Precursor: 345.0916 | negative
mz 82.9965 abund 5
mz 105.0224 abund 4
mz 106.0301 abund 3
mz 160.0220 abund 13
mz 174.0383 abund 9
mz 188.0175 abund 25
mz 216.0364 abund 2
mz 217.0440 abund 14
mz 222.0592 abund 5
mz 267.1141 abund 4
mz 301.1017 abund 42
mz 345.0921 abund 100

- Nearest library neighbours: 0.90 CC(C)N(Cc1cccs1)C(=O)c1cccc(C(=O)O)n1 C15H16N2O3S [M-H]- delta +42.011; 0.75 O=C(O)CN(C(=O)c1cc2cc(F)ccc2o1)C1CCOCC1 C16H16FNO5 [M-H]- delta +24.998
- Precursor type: [M-H]-
- Neutral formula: C17H18N2O4S
- Top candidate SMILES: O=C(O)c1cccc(C(=O)N(Cc2cccs2)CC2CCCO2)n1
- Which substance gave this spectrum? 6-{[(oxolan-2-yl)methyl][(thiophen-2-yl)methyl]carbamoyl}pyridine-2-carboxylic acid
- MS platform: Bruker timsTOF Pro 2
- CE: 20 eV
- CCS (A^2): 184.2
